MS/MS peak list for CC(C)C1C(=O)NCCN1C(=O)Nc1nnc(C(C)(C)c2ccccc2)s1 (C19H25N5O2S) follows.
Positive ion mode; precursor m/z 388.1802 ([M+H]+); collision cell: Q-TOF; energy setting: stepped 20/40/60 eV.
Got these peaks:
- abundant (above 30% of base peak): 115.1240,141.1030,246.0706,388.1809
- less abundant (5-30%): 87.0564,91.0554,98.0978,119.0866,127.9921,169.0981,220.0912,360.1869
- low abundance (below 5%): 72.0822,99.0563,143.1188,168.0232
CCS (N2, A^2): 199.4
